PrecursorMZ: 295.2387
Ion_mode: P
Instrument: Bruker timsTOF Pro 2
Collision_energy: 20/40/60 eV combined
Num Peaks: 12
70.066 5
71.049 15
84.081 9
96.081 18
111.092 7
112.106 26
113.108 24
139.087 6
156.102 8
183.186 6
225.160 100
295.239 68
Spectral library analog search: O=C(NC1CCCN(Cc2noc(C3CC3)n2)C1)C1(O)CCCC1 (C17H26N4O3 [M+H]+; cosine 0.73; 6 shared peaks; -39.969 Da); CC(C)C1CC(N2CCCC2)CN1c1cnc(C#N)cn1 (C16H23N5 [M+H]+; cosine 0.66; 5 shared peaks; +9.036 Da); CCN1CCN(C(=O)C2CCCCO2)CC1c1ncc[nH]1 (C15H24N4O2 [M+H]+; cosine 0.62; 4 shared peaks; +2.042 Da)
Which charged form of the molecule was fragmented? [M+H]+
exact_mass_neutral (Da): 294.2307
Identify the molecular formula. C17H30N2O2
Which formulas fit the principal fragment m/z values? 225.160 C12H21N2O2+, 156.102 C8H14NO2+, 139.087 C7H11N2O+, 113.108 C6H13N2+, 111.092 C6H11N2+, 96.081 C6H10N+, 84.081 C5H10N+, 71.049 C4H7O+
Key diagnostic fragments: 70.066 = pyrrolinium (proline/pyrrolidine immonium)
Suggested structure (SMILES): CC(C)C1CC(N2CCCC2)CN1C(=O)CC1CCCO1
Compound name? 2-(oxolan-2-yl)-1-[5'-(propan-2-yl)-[1,3'-bipyrrolidin]-1'-yl]ethan-1-one
